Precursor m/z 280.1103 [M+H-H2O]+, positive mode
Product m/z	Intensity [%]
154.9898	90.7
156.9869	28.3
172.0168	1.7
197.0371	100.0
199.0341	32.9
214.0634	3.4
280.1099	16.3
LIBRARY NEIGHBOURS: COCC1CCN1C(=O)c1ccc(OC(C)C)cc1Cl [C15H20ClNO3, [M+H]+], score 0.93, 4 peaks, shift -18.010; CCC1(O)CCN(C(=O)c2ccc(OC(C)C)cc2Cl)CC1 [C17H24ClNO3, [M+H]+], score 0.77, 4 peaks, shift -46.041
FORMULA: C15H20ClNO3
FRAGMENTS: 214.0634 C10H13ClNO2+, 197.0371 C10H10ClO2+, 154.9898 C7H4ClO2+
NAME: 2-chloro-4-(propan-2-yloxy)-N-[(1r,3s)-3-hydroxy-3-methylcyclobutyl]benzamide
SMILES: CC(C)Oc1ccc(C(=O)NC2CC(C)(O)C2)c(Cl)c1
INSTRUMENT: Bruker timsTOF Pro 2
COLLISION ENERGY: 20 eV
CCS: 167.4
